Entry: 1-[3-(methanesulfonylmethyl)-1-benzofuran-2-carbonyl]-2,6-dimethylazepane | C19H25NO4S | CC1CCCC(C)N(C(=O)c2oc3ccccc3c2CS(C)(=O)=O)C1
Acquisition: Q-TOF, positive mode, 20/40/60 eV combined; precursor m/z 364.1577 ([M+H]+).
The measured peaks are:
mz:284.1657 int:100;
mz:159.0450 int:61;
mz:364.1582 int:58;
mz:131.0497 int:44;
mz:103.0548 int:9;
mz:174.0558 int:5;
mz:145.0656 int:3;
mz:186.0554 int:2
CCS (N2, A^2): 182.8
